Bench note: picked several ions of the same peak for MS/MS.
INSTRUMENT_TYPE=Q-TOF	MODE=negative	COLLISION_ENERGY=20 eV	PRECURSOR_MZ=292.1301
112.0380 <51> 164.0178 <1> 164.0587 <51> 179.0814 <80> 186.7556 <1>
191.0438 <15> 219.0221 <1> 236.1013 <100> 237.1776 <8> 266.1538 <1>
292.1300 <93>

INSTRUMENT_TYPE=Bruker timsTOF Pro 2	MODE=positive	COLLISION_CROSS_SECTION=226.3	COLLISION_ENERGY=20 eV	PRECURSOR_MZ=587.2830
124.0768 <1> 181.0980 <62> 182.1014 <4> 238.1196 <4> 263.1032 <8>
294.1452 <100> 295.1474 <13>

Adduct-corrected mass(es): 293.1374 from 292.1301 as [M-H]-; 293.1379 from 587.2830 as [2M+H]+.
FORMULA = C14H19N3O4
FRAGMENTS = from the [M-H]- precursor, 236.1013 C11H14N3O3-, 191.0438 C9H7N2O3-, 179.0814 C9H11N2O2-, 164.0587 C8H8N2O2-
SMILES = CCC(=O)NCC(=O)Nc1cc(C(=O)NC)ccc1OC
NAME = 4-methoxy-N-methyl-3-(2-propanamidoacetamido)benzamide
